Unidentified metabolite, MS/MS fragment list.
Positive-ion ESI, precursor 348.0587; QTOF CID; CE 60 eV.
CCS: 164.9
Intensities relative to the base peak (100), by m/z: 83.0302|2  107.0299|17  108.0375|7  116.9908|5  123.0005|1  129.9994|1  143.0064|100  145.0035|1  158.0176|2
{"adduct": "[M+H]+", "neutral_mass": "347.0507", "formula": "C13H15ClFN3O3S", "rdbe": "7", "smiles": "CC(C)(C)c1nc(NS(=O)(=O)Cc2ccc(F)c(Cl)c2)no1"}
